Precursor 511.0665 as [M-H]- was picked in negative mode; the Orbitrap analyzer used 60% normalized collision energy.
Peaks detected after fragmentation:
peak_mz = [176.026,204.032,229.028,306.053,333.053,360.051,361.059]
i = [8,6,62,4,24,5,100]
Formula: C24H16Cl2F2N6O
Groups: amide; benzene ring; pyridine; pyrazole; aryl fluoride; aryl chloride
Smiles: CC1=C(C(=O)Nc2cc3cn[nH]c3cc2F)C(c2ccc(Cl)cc2F)N=C(c2ccnc(Cl)c2)N1
